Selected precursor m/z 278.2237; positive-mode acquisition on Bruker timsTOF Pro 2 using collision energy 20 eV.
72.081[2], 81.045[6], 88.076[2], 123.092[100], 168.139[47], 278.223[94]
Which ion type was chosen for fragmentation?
[M+H]+
Which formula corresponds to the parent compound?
C16H27N3O
SMILES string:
N1(Cc2nccn2C(C)C)CCOCC(C2CCC2)C1
